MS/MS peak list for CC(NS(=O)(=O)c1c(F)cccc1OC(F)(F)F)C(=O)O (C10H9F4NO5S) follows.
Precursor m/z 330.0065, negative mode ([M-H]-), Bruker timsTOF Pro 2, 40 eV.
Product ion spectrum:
mzs <- c(77.966, 84.991, 91.019, 110.018, 111.025, 159.006, 174.987, 176.009, 177.016, 196.008, 216.014, 223.976, 240.979, 257.987, 282.006)
intensities <- c(18.4, 100.0, 16.5, 4.6, 9.2, 2.2, 3.6, 11.5, 9.3, 5.3, 2.9, 3.5, 3.6, 2.9, 5.8)
ann <- c("NO2S-", "CF3O-", "C6H3O-", "C6H3FO-", "C6H4FO-", NA, "C6H4FO3S-", NA, NA, NA, "C8H7FNO3S-", NA, NA, NA, NA)
